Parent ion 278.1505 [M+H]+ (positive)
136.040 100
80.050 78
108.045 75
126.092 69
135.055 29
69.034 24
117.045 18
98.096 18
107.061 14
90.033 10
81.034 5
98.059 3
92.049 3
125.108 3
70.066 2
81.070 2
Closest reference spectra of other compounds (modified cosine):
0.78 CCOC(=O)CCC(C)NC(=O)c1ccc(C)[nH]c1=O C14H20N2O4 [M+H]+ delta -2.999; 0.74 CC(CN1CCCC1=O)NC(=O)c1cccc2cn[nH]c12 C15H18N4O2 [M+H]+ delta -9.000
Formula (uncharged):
C14H19N3O3
Annotated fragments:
136.040 C7H6NO2+; 135.055 C7H7N2O+; 126.092 C7H12NO+; 108.045 C6H6NO+; 80.050 C5H6N+
IHD?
7
Candidate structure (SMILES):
Cc1ccc(C(=O)NC(C)CN2CCCC2=O)c(=O)[nH]1
Which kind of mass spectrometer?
Bruker timsTOF Pro 2
Energy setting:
60 eV
CCS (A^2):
162.7
